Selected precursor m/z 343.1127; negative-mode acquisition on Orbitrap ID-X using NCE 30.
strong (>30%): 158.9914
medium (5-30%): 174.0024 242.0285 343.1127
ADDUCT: [M-H]-
CANDIDATE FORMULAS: C18H18ClFN4 (-1.2 ppm), C12H26Cl2N4OS (-1.3 ppm), C15H21FN2O4S (-1.8 ppm); 40 CHNOPSFCl formulas within 5 ppm
FORMULA: C15H21FN2O4S
SMILES: C1C(C)OCCN1C(=O)CCCNS(=O)(=O)c1ccc(F)cc1
